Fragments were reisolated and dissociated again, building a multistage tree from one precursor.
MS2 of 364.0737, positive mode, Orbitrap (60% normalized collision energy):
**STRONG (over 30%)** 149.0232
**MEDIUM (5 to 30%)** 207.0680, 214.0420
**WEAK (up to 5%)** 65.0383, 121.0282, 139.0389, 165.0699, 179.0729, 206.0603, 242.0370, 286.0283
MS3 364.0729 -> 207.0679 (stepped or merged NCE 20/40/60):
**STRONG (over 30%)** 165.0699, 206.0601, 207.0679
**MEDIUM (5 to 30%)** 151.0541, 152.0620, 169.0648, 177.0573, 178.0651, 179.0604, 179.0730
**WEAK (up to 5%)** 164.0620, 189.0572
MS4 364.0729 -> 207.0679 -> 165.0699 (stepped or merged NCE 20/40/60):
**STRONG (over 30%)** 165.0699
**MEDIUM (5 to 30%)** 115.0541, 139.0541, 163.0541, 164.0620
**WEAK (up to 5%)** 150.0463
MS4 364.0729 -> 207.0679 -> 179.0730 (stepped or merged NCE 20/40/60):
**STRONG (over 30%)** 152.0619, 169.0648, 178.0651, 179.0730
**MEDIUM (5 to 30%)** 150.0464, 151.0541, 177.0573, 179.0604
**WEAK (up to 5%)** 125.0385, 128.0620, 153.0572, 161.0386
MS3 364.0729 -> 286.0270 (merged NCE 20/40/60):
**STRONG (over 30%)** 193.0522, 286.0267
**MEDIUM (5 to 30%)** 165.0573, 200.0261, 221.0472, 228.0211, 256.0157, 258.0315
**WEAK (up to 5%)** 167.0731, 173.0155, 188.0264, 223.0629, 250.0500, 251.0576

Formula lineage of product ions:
C21H15ClNO3+ -(C7H6ClO2)-> C14H9NO+ -(CNO)-> C13H9+
C21H15ClNO3+ -(C7H6ClO2)-> C14H9NO+ -(CO)-> C13H9N+
C21H15ClNO3+ -(C6H6)-> C15H9ClNO3+
Question: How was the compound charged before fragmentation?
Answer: [M+H-H2O]+
Question: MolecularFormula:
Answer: C21H16ClNO4
Question: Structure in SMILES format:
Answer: O=C(Nc1ccc(Cl)cc1C(O)c1ccccc1)c1ccc2c(c1)OCO2
